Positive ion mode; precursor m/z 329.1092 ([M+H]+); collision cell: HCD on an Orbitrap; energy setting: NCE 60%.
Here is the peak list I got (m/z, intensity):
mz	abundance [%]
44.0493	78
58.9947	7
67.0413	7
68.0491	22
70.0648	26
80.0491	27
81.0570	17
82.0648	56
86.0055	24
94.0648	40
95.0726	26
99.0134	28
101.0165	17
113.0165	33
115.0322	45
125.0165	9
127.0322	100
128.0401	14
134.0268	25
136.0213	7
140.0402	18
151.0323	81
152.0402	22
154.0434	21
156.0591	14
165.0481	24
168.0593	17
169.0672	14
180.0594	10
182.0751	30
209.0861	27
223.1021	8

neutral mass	328.1028
precursor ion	C13H21N4O2S2+
fragments	151.0323 C7H7N2S+, 127.0322 C5H7N2S+, 115.0322 C4H7N2S+, 82.0648 C5H8N+, 44.0493 C2H6N+
diagnostic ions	70.0648 = pyrrolinium (proline/pyrrolidine immonium)
formula	C13H20N4O2S2
rdbe	6
groups	sulfonamide; pyrrolidine; thiazole
smiles	O=S(=O)(N1CCCC1)N1CC2CN(c3nccs3)CC2C1
name	2-[5-(pyrrolidine-1-sulfonyl)-octahydropyrrolo[3,4-c]pyrrol-2-yl]-1,3-thiazole
